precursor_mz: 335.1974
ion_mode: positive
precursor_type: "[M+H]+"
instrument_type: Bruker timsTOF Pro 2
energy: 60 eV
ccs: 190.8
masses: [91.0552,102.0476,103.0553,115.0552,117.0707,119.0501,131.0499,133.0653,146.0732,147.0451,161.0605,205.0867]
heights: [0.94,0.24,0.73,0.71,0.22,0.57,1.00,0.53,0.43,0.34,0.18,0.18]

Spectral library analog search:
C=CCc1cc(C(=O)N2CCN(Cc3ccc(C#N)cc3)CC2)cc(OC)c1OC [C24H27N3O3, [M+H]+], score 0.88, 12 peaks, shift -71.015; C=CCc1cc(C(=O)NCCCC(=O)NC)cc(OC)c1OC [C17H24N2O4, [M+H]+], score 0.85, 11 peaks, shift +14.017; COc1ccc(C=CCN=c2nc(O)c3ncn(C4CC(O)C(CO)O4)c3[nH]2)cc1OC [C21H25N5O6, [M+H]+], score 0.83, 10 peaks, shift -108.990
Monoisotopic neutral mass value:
334.1893
Formula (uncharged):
C18H26N2O4
Molecular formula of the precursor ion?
C18H27N2O4+
MS2 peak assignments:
131.0499 C9H7O+; 119.0501 C8H7O+; 115.0552 C9H7+; 103.0553 C8H7+; 91.0552 C7H7+
In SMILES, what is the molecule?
C=CCc1cc(C(=O)N2CCN(CCO)CC2)cc(OC)c1OC
